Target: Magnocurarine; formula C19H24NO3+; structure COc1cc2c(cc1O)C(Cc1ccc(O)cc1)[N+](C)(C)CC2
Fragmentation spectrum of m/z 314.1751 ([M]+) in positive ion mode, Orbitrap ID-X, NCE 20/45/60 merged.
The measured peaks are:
58.0648 = 81 <C3H8N+>,
107.0488 = 23 <C7H7O+>,
121.0644 = 3 <C8H9O+>,
137.0594 = 2 <C8H9O2+>,
143.0488 = 3 <C10H7O+>,
145.0644 = 3 <C10H9O+>,
175.0752 = 4 <C11H11O2+>,
209.0960 = 2 <C15H13O+>,
237.0908 = 3 <C16H13O2+>,
269.1171 = 9 <C17H17O3+>,
271.1330 = 6 <C17H19O3+>,
314.1751 = 100 <C19H24NO3+>
